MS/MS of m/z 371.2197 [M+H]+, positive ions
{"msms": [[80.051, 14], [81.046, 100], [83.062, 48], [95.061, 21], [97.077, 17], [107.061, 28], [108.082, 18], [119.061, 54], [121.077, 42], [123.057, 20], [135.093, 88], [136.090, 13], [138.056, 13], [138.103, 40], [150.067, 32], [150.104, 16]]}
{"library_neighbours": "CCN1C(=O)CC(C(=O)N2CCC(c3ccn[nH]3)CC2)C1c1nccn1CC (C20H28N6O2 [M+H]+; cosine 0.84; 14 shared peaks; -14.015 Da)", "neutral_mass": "370.2117", "formula": "C19H26N6O2", "fragments": "135.093 C8H11N2+; 119.061 C7H7N2+; 81.046 C4H5N2+", "rdbe": "10", "smiles": "CCN1C(=O)CC(C(=O)N2CCC(c3cn[nH]c3)CC2)C1c1nccn1C", "instrument": "Bruker timsTOF Pro 2", "collision_energy": "60 eV", "ccs": "185.5"}
